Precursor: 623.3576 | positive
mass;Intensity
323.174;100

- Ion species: [2M+Na]+
- Suggest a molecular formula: C18H24N2O2
- What's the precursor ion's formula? C36H48N4NaO4+
- MS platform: Bruker timsTOF Pro 2
- Collision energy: 40 eV
- CCS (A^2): 248.4
